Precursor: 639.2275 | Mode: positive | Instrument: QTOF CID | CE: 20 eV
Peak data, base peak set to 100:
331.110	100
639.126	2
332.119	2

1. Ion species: [2M+Na]+
2. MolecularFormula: C15H20N2O3S
